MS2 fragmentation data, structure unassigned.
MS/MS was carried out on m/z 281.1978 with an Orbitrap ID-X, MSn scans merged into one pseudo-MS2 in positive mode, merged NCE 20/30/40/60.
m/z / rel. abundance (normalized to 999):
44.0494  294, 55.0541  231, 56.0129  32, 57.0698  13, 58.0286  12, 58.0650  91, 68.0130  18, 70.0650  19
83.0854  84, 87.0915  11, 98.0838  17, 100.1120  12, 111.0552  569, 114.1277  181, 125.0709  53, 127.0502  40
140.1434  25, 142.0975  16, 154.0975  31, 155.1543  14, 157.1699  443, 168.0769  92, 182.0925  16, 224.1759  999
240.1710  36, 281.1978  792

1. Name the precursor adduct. [M+H]+
2. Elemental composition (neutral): C14H24N4O2
3. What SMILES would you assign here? Cc1nonc1CC(=O)N1CCN(C)CC1CC(C)C
